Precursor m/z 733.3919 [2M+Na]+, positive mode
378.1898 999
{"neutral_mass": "355.2008", "formula": "C19H25N5O2", "instrument": "Bruker timsTOF Pro 2", "collision_energy": "40 eV", "ccs": "259.6"}
